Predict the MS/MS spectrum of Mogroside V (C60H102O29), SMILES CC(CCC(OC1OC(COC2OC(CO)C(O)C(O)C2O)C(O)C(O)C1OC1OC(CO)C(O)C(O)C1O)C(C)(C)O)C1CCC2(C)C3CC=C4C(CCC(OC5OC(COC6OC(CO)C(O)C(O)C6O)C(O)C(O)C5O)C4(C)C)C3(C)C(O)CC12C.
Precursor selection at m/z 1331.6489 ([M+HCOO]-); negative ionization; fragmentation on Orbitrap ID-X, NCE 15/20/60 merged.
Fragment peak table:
71.0134,100;73.0291,30;85.0292,42;89.0239,47;101.0238,77;113.0241,51;1285.6333,39.
